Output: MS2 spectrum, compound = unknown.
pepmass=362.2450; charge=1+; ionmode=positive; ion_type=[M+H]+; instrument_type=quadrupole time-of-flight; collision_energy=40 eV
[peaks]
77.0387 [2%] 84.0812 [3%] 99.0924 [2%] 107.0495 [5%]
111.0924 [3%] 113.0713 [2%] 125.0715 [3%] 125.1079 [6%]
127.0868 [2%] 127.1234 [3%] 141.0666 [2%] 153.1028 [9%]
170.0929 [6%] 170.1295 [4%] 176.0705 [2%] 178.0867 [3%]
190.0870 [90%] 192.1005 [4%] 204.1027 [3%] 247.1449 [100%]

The [M+H]+ assignment implies a neutral mass of 362.2450 - 1.0073 = 361.2377 Da.
There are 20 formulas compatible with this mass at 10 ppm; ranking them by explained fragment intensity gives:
C20H31N3O3 +3.3 ppm, 98%
C15H32ClN7O +5.6 ppm, 92%
C10H29F2N9O3 +4.4 ppm, 76%
C13H28FN9O2 +7.5 ppm, 61%
C14H32N7O2P +6.1 ppm, 21%
best_formula=C20H31N3O3 ppm_error=+3.3 rdbe=7
Interpretation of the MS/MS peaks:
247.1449 C14H19N2O2+, loss of C6H13NO
190.0870 C11H12NO2+, loss of C9H20N2O
170.1295 C8H16N3O+, loss of C12H16O2
153.1028 C8H13N2O+, loss of C12H19NO2
125.1079 C7H13N2+, loss of C13H19NO3
107.0495 C7H7O+, loss of C13H25N3O2
84.0812 C5H10N+, loss of C15H22N2O3
Interpreted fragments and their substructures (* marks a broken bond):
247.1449 *C(C)N1CCCN(C(=O)Oc2ccccc2)CC1
170.1295 *NC(=O)C(C)N1CCCN(*)CC1
125.1079 *C(C)N1CCCN(*)CC1
84.0812 *NC(C)(C)CC
Solution: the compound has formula C20H31N3O3 and SMILES C(=O)(Oc1ccccc1)N1CCCN(C(C)C(=O)NC(C)(C)CC)CC1.
